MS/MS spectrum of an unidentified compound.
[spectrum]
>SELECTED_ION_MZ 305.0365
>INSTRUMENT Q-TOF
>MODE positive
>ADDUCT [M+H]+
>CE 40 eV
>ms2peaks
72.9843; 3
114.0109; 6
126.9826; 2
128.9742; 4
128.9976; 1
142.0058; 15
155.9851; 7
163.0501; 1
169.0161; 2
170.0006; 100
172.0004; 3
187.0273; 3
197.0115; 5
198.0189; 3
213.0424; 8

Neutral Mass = 304.0285
Precursor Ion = C11H14ClN2O4S+
Formula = C11H13ClN2O4S
Groups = amide, sulfone, methoxy, pyridine, aryl chloride
Smiles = COc1ncc(C(=O)NC2CCS(=O)(=O)C2)cc1Cl
